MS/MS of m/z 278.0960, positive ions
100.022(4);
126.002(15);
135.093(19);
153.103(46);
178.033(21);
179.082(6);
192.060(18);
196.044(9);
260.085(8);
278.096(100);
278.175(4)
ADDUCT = [M+H]+
NEUTRAL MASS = 277.0885
FORMULA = C13H15N3O2S
SMILES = c1(NC(=O)C2CCOC2c2cnn(C)c2)ccsc1
NAME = (2S,3S)-2-(1-methyl-1H-pyrazol-4-yl)-N-(thiophen-3-yl)oxolane-3-carboxamide
INSTRUMENT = Bruker timsTOF Pro 2
COLLISION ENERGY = 20 eV
CCS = 169.5
